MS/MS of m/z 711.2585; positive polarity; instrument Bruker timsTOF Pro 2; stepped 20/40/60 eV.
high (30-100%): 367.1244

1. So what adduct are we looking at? [2M+Na]+
2. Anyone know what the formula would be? C16H19F3N2O3
